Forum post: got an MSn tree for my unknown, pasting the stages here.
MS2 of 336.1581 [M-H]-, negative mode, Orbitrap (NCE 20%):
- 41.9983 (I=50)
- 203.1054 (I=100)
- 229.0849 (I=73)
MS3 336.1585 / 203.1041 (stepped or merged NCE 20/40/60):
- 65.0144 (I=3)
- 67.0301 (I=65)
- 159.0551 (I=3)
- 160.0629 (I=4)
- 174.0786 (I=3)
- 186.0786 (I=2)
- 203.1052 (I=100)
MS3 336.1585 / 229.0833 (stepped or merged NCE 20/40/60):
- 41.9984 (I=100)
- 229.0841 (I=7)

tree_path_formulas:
C17H18N7O-, minus C8H7NO gives C9H11N6-
C17H18N7O-, minus C7H9N gives C10H9N6O-
1. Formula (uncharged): C17H19N7O
2. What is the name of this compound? 1-(2-((6-(1H-pyrazol-1-yl)pyridazin-3-yl)amino)ethyl)-3-(p-tolyl)urea
3. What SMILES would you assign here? Cc1ccc(NC(=O)NCCNc2ccc(-n3cccn3)nn2)cc1
